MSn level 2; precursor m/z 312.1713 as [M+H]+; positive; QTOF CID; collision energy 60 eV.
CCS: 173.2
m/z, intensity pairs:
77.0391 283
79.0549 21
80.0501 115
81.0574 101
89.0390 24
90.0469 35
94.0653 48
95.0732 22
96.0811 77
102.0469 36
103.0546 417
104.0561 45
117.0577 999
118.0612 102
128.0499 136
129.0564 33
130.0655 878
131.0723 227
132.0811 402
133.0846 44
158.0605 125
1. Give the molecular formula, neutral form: C18H21N3O2
2. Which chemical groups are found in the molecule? amide; pyridine
3. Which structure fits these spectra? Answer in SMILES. Cc1noc(C)c1C(C)CNC(=O)c1cc2c(C)cccn2c1
